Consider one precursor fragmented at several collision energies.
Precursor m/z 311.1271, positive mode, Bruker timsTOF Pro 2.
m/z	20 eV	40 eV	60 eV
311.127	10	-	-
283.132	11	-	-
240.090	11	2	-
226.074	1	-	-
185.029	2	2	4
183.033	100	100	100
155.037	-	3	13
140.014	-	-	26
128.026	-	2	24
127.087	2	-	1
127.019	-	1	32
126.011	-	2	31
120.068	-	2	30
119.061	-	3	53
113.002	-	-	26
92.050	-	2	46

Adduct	[M+H]+
Fragments	283.132 C13H20ClN4O+; 240.090 C11H15ClN3O+; 183.033 C8H8ClN2O+; 155.037 C7H8ClN2+; 126.011 C6H5ClN+; 120.068 C7H8N2+; 119.061 C7H7N2+; 92.050 C6H6N+
Formula	C14H19ClN4O2
Smiles	CC1C(=O)NCCCN1C(=O)c1cnc(N(C)C)c(Cl)c1
